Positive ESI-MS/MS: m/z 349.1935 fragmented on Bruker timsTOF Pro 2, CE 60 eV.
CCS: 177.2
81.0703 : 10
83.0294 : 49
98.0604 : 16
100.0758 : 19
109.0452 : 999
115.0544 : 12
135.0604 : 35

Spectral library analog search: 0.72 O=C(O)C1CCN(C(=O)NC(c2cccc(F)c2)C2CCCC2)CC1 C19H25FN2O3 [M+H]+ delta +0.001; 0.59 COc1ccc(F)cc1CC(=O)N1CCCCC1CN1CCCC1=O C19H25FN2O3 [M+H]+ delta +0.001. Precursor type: [M+H]+. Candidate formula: C19H25FN2O3. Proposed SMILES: NC(=O)C1(O)CCN(C(=O)C2(c3ccc(F)cc3)CCCCC2)CC1.
